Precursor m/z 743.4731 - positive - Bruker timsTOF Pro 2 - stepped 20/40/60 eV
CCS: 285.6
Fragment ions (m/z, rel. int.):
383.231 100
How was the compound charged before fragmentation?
[2M+Na]+
Formula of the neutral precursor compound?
C21H32N2O3
